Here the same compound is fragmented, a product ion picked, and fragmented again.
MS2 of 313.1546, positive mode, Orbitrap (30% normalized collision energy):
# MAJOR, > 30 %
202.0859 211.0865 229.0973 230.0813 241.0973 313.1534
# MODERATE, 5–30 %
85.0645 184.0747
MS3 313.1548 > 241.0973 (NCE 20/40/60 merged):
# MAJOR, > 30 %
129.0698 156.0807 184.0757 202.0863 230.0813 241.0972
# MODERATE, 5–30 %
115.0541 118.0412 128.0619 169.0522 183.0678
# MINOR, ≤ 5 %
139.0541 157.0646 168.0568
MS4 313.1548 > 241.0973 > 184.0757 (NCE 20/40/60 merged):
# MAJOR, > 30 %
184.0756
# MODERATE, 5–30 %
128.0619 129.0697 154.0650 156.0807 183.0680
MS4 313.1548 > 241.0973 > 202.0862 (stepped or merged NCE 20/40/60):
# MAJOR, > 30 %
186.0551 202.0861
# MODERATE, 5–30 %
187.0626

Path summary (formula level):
C18H21N2O3+ -(C4H8O)-> C14H13N2O2+ -(C2H3NO)-> C12H10NO+
C18H21N2O3+ -(C4H8O)-> C14H13N2O2+ -(C2HN)-> C12H12NO2+
Question: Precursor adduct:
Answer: [M+H]+
Question: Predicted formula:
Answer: C18H20N2O3
Question: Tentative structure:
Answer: COc1ccccc1-c1ccc(C(=O)NC2CCOCC2)nc1
